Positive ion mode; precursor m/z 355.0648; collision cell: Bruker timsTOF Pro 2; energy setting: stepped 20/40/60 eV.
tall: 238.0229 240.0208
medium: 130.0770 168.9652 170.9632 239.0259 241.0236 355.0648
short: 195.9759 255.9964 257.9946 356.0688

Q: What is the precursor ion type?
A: [M+H]+
Q: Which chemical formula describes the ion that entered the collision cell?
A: C15H20BrN2O3+
Q: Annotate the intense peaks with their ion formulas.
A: 255.9964 C10H11BrNO2+, 238.0229 C11H13BrN+, 195.9759 C8H7BrN+, 168.9652 C7H6Br+
Q: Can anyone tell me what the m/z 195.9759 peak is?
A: C8H7BrN+
Q: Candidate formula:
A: C15H19BrN2O3
Q: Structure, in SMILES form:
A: CN(CC(=O)O)C(=O)C(c1cccc(Br)c1)N1CCCC1
